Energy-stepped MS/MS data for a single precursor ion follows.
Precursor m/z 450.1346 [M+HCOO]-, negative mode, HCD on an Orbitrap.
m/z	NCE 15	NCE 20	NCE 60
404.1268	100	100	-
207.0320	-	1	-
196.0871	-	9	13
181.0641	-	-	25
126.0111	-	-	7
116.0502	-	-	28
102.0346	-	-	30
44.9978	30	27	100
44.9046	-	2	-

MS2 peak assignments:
404.1268 C22H19ClN5O-; 196.0871 C12H10N3-; 116.0502 C8H6N-; 102.0346 C7H4N-
Neutral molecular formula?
C22H20ClN5O
Classification:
Organoheterocyclic compounds > Diazinanes > Piperazines
Deduced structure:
C1(=O)CN(Cc2cncn2Cc2ccc(C#N)cc2)CCN1c1cccc(Cl)c1
